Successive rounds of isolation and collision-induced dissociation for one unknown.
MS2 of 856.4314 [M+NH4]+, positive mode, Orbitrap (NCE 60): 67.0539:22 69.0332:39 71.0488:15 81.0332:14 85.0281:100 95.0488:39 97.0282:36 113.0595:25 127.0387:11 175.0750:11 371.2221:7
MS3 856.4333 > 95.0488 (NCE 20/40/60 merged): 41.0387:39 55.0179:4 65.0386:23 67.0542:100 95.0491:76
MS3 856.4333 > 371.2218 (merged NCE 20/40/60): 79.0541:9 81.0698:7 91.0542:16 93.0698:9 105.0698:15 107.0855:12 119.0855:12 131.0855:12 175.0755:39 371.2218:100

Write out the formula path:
C42H66NO17+ -(C36H59NO16)-> C6H7O+
C42H66NO17+ -(C19H35NO13)-> C23H31O4+
What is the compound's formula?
C42H62O17
Compound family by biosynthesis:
Terpenoids; Steroids
Tentative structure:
COC1CC(OC2CCC3(C)C(CCC45OC46CC=C(C4=CC(=O)OC4)C6(C)CCC35)C2)OC(C)C1OC1OC(COC2OC(CO)C(O)C(O)C2O)C(O)C(O)C1O
Can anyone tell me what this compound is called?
Dehydroadynerigenin beta-neritrioside
